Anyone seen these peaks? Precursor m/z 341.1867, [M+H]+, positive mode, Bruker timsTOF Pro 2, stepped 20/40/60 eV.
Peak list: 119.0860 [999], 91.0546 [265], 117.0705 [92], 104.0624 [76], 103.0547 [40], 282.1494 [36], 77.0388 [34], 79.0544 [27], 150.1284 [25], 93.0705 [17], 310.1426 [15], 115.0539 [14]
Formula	C20H24N2O3
Smiles	CCc1ccc(CN(C)C(=O)CNC(=O)COc2ccccc2)cc1
